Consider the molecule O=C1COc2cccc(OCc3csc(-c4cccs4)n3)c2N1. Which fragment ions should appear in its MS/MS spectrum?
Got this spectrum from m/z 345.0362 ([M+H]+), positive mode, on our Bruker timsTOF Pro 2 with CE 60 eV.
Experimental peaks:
68.9796 32
70.9951 828
72.9908 51
84.0033 43
109.0113 42
110.0063 999
112.0022 48
136.0221 49
152.9831 101
179.9948 129
181.0022 302
182.9971 32
Collision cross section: 170.7
